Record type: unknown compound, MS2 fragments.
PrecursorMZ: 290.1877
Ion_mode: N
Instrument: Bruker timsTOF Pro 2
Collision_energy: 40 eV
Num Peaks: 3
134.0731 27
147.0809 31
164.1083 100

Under [M-H]-, neutral M equals 290.1877 + 1.0073 = 291.1950 Da.
For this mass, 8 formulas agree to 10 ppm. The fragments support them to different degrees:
C16H25N3O2 +1.0 ppm, 100%
C9H25N9S -1.3 ppm, 63%
C11H26ClN7 +4.0 ppm, 63%
C9H22FN9O +6.3 ppm, 100%
Fragment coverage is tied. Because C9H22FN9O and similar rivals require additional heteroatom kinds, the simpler C16H25N3O2 is chosen (+1.0 ppm; RDBE 6).
Reading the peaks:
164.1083 C10H14NO-, loss of C6H10N2O
147.0809 C10H11O-, loss of C6H13N3O
Rough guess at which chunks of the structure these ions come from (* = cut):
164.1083 *NCCc1cc(C)c(O)c(C)c1
147.0809 *CCc1cc(C)c(O)c(C)c1
Spectrum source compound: Cc1cc(CCNC(=O)NCCC2(N)CC2)cc(C)c1O, C16H25N3O2.
